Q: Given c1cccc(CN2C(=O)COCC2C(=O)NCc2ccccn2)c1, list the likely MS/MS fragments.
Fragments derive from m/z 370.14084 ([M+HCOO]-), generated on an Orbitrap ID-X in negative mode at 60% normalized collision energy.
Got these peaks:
m/z (Th)	Rel. Int.	annotation
41.99803	0.05	CNO-
44.99764	1.00
91.05456	0.04	C7H7-
130.06538	0.05	C9H8N-
132.08105	0.43	C9H10N-
133.03995	0.08	C7H5N2O-
164.07048	0.04	C9H10NO2-
165.06610	0.03
